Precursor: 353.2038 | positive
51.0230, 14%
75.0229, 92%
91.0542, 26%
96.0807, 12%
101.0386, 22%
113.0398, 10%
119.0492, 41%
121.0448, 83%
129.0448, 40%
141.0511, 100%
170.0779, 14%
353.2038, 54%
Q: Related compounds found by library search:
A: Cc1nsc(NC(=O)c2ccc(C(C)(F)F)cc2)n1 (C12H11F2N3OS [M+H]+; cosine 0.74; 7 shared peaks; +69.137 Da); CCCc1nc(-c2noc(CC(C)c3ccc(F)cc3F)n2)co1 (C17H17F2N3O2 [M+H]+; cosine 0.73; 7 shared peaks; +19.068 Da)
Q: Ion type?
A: [M+H]+
Q: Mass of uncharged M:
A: 352.1962
Q: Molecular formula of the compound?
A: C19H26F2N2O2
Q: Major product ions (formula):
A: 170.0779 C9H10F2N+; 141.0511 C8H7F2+; 121.0448 C8H6F+; 119.0492 C8H7O+; 101.0386 C8H5+; 91.0542 C7H7+; 75.0229 C6H3+; 51.0230 C4H3+
Q: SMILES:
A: CCN1CC2(CCN(CCc3cc(F)ccc3F)CC2)OC(C)C1=O
Q: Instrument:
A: Orbitrap ID-X, MSn scans merged into one pseudo-MS2
Q: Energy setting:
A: NCE 20/40/60 merged
